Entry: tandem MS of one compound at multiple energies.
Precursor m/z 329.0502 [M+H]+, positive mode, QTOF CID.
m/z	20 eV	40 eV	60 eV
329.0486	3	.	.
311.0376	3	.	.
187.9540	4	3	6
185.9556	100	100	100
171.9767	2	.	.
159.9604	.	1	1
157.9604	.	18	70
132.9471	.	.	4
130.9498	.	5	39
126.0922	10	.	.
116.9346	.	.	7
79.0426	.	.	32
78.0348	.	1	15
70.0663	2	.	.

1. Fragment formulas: 185.9556 C6H5BrNO+; 157.9604 C5H5BrN+; 79.0426 C5H5N+; 78.0348 C5H4N+
2. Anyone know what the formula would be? C13H17BrN2O3
3. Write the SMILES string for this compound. CC(CN(C(=O)c1cc(Br)cn1C)C1CC1)C(=O)O
